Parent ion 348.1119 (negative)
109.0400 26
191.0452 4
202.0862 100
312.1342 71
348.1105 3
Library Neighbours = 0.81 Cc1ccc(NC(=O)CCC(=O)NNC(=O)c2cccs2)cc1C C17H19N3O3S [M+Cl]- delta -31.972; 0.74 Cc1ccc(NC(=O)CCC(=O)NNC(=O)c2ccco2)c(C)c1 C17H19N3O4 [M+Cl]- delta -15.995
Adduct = [M+Cl]-
Candidate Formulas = C17H19N3O3 (-0.5 ppm), C8H21FN7O3P (-0.8 ppm), C9H23N5O5S (+1.6 ppm), C11H25Cl2N5O (-3.6 ppm), C12H28ClN3S2 (+3.8 ppm); 17 CHNOPSFCl formulas within 5 ppm
Formula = C17H19N3O3
Precursor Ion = C17H19ClN3O3-
Fragments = 312.1342 C17H18N3O3-
Smiles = Cc1ccc(NC(=O)CCC(=O)NN=Cc2ccco2)c(C)c1
Instrument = Orbitrap ID-X
Collision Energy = NCE 15
